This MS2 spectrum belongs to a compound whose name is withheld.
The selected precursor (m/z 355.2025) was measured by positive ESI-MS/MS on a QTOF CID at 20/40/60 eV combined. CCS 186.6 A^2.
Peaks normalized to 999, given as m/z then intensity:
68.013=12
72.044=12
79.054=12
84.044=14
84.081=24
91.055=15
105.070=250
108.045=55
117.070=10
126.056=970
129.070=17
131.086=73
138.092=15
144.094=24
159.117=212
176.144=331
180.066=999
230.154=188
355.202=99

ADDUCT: [M+H]+
FORMULA: C21H26N2O3
GROUPS: amide, phenol, benzene ring, pyridine, piperidine
SMILES: Cc1ccc(C2CCCCN2C(=O)CCn2c(C)cc(O)cc2=O)cc1
